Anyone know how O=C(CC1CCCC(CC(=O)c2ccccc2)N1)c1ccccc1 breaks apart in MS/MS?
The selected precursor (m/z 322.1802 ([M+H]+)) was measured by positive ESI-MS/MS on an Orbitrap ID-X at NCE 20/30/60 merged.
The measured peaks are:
80.0491:2[C5H6N+] 82.0647:100[C5H8N+] 181.0646:3 202.1226:88[C13H16NO+] 322.1804:12[C21H24NO2+]
